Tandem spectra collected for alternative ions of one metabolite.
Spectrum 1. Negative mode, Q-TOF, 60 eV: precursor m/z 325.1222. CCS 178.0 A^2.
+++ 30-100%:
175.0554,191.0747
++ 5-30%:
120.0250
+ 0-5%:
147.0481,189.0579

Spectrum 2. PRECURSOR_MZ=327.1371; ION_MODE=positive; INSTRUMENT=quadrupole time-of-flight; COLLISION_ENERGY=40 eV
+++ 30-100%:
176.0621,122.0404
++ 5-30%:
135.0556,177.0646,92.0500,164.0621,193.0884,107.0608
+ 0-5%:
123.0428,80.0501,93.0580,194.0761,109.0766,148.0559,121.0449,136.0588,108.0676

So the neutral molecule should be 326.1295 from 325.1222 as [M-H]-; 326.1298 from 327.1371 as [M+H]+.
Formula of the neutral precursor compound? C16H15FN6O. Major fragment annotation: from the [M-H]- precursor, 191.0747 C9H8FN4-. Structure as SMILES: O=C(NCc1ccncc1)NCc1nc(-c2ccc(F)cc2)n[nH]1.
